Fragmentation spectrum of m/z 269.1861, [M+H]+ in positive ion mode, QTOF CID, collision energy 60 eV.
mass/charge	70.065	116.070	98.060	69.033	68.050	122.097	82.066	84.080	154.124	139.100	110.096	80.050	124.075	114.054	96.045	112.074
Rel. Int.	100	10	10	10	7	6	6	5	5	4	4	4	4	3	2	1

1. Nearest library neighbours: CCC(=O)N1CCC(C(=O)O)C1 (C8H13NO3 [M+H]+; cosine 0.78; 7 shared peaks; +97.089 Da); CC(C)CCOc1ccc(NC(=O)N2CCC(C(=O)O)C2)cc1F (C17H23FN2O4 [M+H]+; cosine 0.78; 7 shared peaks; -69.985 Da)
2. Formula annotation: C14H24N2O3
3. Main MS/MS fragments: 122.097 C8H12N+; 116.070 C5H10NO2+; 98.060 C5H8NO+; 84.080 C5H10N+; 82.066 C5H8N+; 70.065 C4H8N+; 69.033 C4H5O+; 68.050 C4H6N+
4. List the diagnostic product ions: 70.065 = pyrrolinium (proline/pyrrolidine immonium)
5. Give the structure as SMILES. C1CCN(C(=O)C2CCN(CC(C)C)C2)C1C(=O)O
6. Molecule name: (2R)-1-[1-(2-methylpropyl)pyrrolidine-3-carbonyl]pyrrolidine-2-carboxylic acid
